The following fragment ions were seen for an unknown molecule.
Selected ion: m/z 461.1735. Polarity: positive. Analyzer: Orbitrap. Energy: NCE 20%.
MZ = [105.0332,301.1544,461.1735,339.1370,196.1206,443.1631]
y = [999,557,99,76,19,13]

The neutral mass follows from [M+H]+ as 461.1735 - 1.0073 = 460.1662 Da.
formula_candidates=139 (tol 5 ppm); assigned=C23H28N2O6S; error=-1.3 ppm; rdbe=11
Proposed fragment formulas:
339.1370 C16H23N2O4S+, loss of C7H6O2
301.1544 C17H21N2O3+, loss of C6H8O3S
105.0332 C7H5O+, loss of C16H24N2O5S; benzoyl
Best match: CCOc1cc(NC(=O)c2ccccc2)c(OCC)cc1NC(=O)CC1CCS(=O)(=O)C1 [C23H28N2O6S]
